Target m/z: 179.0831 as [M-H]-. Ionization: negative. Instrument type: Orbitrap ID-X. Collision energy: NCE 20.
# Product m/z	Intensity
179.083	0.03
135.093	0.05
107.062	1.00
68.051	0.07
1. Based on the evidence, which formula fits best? C9H12N2O2
2. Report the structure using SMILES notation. n1(CC)nc(C2CC2)cc1C(=O)O
